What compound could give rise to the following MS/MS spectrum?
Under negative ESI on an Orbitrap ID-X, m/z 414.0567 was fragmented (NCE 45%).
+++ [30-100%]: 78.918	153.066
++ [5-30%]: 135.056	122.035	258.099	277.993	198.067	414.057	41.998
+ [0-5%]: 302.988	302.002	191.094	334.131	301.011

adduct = [M-H]-
neutral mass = 415.0644
fragments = 277.993 C11H9BrN3O-; 258.099 C12H12N5O2-; 135.056 C7H7N2O-; 122.035 C5H4N3O-; 78.918 Br-
diagnostic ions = 78.918 = bromide, 41.998 = cyanate
formula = C18H18BrN5O2
rdbe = 12
groups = amide; benzene ring; pyrazole; pyrimidine; aryl bromide
smiles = CCCc1cc(=O)nc(-n2nc(C)cc2NC(=O)c2ccccc2Br)[nH]1
